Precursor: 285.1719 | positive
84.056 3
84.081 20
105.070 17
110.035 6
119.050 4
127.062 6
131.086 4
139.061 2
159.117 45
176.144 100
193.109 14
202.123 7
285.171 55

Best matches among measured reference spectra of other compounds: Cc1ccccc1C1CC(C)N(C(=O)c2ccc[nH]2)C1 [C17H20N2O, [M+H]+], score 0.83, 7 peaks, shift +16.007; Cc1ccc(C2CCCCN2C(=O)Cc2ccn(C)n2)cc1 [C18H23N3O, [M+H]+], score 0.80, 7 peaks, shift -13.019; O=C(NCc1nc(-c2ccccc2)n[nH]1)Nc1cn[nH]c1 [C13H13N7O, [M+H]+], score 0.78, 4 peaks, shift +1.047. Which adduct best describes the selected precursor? [M+H]+. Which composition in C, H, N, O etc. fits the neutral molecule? C16H20N4O. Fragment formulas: 176.144 C12H18N+, 159.117 C12H15+, 84.081 C5H10N+. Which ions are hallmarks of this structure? 84.081 = tetrahydropyridinium (piperidine type). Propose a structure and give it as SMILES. Cc1ccc(C2CCCCN2C(=O)Nc2cn[nH]c2)cc1. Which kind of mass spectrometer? Bruker timsTOF Pro 2. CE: 20 eV.
